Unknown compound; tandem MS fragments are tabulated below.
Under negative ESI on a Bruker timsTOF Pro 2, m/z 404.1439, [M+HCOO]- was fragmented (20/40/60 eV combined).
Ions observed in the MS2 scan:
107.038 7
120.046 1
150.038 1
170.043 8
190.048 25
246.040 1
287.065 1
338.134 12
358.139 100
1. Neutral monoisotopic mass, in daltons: 359.1457
2. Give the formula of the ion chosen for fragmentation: C17H21F3N3O5-
3. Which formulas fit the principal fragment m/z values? 358.139 C16H19F3N3O3-, 170.043 C8H6F2NO-, 107.038 C6H5NO-
4. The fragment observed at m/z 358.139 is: C16H19F3N3O3-
5. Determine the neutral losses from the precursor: CH2O2 (formic acid from the adduct) to 358.139
6. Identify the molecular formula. C16H20F3N3O3
7. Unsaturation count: 7
8. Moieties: amide, aniline nitrogen, benzene ring, pyrrolidine, trifluoromethyl
9. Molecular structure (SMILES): O=C(CNc1cccc(OCC(F)(F)F)c1)NCC(=O)N1CCCC1
